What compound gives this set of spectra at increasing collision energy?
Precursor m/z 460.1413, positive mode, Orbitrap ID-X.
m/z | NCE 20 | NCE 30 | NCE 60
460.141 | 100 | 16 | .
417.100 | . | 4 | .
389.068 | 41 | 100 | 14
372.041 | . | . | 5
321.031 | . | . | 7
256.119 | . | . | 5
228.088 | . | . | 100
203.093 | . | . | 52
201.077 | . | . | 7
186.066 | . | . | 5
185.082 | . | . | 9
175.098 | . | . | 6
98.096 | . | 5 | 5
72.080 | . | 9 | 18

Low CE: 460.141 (C21H24Cl2N7O+) most intense. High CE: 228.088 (C11H10N5O+) most intense.
Which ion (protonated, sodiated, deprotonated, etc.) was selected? [M+H]+. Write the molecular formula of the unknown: C21H23Cl2N7O. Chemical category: Diazinanes / Piperazines. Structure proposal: c1c(Cl)cc(Cl)cc1Nc1nc(=O)cc(-c2cnc(N3CCN(CC)CC3)nc2C)[nH]1.
